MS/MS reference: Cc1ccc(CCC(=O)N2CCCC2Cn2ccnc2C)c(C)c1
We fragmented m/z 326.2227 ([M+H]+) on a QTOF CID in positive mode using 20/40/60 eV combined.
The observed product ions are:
# +++ over 30%
119.0862,244.1710
# ++ 5 to 30%
91.0547,326.2237
# + up to 5%
84.0813,117.0705
CCS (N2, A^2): 170.9
